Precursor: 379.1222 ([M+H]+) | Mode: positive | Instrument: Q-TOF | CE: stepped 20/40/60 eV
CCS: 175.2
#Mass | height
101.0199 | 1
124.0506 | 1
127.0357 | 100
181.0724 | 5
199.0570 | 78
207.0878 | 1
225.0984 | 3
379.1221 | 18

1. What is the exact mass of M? 378.1140
2. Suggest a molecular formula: C17H16F2N4O4
3. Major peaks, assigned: 225.0984 C9H13N4O3+; 199.0570 C10H9F2O2+; 181.0724 C7H9N4O2+; 127.0357 C7H5F2+
4. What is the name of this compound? 2-(1,3-dimethyl-2,6-dioxo-2,3,6,7-tetrahydro-1H-purin-7-yl)ethyl 2-(2,3-difluorophenyl)acetate
5. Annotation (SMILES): Cn1c(=O)c2c(ncn2CCOC(=O)Cc2cccc(F)c2F)n(C)c1=O
